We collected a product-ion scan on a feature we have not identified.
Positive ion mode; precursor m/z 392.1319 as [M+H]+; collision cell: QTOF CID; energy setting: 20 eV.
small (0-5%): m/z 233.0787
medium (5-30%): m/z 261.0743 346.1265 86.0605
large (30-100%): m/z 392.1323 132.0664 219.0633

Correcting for [M+H]+, the parent compound comes out at 392.1319 - 1.0073 = 391.1246 Da.
Elemental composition C17H20F3NO6 (+0.9 ppm, RDBE 7), picked from 129 formulas within 10 ppm.
Proposed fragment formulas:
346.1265 C16H19F3NO4+, loss of formic acid (or H2O + CO) (CH2O2)
261.0743 C12H12F3O3+, loss of C5H9NO3
233.0787 C11H12F3O2+, loss of C6H9NO4
219.0633 C10H10F3O2+, loss of C7H11NO4
132.0664 C5H10NO3+, loss of C12H11F3O3
86.0605 C4H8NO+, loss of C13H13F3O5
Explained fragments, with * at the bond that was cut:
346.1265 *C1CN(C(=O)CCc2ccc(OCC(F)(F)F)c(OC)c2)CCO1
261.0743 *C(=O)CCc1ccc(OCC(F)(F)F)c(OC)c1
233.0787 *CCc1ccc(OCC(F)(F)F)c(OC)c1
219.0633 *Cc1ccc(OCC(F)(F)F)c(OC)c1
These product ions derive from COc1cc(CCC(=O)N2CCOC(C(=O)O)C2)ccc1OCC(F)(F)F, molecular formula C17H20F3NO6.
